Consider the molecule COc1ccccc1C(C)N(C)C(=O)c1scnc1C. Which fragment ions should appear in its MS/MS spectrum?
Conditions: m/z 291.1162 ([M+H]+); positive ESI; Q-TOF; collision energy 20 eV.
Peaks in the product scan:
100.0221 8
126.0012 3
135.0812 43
155.0281 4
157.0438 100
291.1170 84
CCS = 165.6
